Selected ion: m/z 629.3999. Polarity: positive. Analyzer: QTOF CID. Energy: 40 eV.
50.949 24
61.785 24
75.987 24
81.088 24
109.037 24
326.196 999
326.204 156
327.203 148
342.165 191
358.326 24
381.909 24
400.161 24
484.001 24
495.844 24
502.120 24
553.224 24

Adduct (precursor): [2M+Na]+. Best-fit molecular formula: C16H25N5O. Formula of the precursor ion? C32H50N10NaO2+. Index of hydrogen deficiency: 7. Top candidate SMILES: Cc1ccc(N2CCCC(NCC(=O)NCC3CC3)C2)nn1. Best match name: N-(cyclopropylmethyl)-2-{[1-(6-methylpyridazin-3-yl)piperidin-3-yl]amino}acetamide.
